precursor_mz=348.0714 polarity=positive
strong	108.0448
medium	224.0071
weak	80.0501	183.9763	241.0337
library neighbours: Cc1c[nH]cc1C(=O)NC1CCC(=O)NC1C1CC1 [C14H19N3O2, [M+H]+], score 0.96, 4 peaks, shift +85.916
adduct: [M+H]+
formula: C16H18BrN3O
fragments: 224.0071 C10H11BrN+; 108.0448 C6H6NO+
smiles: c1(N2CCC(NC(=O)c3cc[nH]c3C)C2)ccccc1Br
name: N-[1-(2-bromophenyl)pyrrolidin-3-yl]-2-methyl-1H-pyrrole-3-carboxamide
instrument: Bruker timsTOF Pro 2
collision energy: 40 eV
ccs: 169.8
